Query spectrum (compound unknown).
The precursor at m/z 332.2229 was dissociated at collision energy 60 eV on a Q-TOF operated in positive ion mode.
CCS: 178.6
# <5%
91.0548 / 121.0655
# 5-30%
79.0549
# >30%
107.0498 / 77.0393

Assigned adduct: [M+H]+. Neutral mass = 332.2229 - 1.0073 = 331.2156 Da.
The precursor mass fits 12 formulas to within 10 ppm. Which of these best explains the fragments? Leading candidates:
C13H29N7OS +0.6 ppm, 100%
C20H29NO3 +2.7 ppm, 100%
C14H30N5O2P +5.8 ppm, 100%
C13H26FN7O2 +7.3 ppm, 100%
C15H27F2N5O -8.3 ppm, 100%
Result: C20H29NO3 (+2.7 ppm, RDBE 7). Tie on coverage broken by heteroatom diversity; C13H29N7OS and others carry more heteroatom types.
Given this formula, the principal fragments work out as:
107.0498 C7H7O+, loss of C13H23NO2
79.0549 C6H7+, loss of C14H23NO3
77.0393 C6H5+, loss of C14H25NO3; phenyl
Fragment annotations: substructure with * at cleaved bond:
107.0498 *Cc1ccccc1O*
79.0549 *c1ccccc1*
77.0393 *c1ccccc1*
Structure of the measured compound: 4-{[2-(cyclopentyloxy)phenyl]methyl}-1,9-dioxa-4-azaspiro[5.5]undecane, C20H29NO3, c1ccc(OC2CCCC2)c(CN2CCOC3(CCOCC3)C2)c1.
